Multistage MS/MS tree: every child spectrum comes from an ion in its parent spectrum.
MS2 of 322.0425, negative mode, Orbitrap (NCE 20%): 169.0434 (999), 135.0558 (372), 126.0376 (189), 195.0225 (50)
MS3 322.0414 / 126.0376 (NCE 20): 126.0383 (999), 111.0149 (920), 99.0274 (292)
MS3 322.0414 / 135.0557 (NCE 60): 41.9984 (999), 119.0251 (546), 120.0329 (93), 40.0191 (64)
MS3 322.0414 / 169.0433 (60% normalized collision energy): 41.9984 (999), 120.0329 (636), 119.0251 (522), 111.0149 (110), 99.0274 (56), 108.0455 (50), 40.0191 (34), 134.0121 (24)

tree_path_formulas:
C14H13ClN3O2S-, minus C8H5ClN2O2 gives C6H8NS-
C14H13ClN3O2S-, minus C7H6ClNOS gives C7H7N2O-
- Adduct: [M-H]-
- Which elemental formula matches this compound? C14H14ClN3O2S
- What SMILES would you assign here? Cc1sc(NC(=O)Nc2ccc(Cl)cc2)c(C(N)=O)c1C
